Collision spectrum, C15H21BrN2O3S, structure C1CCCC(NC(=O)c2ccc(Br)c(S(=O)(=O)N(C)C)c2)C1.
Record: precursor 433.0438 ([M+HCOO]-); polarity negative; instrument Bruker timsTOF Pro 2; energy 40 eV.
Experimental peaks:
[
78.919   25
154.949   12
218.910   100
218.919   21
261.953   21
261.964   8
]
